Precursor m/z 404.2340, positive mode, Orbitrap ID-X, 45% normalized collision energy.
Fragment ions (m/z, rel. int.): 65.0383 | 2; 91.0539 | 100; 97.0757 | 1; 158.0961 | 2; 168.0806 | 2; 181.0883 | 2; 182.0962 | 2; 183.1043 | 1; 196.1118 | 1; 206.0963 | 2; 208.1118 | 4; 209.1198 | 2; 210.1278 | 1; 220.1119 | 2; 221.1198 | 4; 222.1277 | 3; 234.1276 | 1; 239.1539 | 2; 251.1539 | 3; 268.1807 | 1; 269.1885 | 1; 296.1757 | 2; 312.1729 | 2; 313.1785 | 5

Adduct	[M+H]+
Neutral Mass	403.2260
Formula	C25H29N3O2
Fragments	313.1785 C18H23N3O2+, 221.1198 C16H15N+, 91.0539 C7H7+
Name	metergoline
Smiles	CN1CC(CNC(=O)OCc2ccccc2)CC2c3cccc4c3c(cn4C)CC21
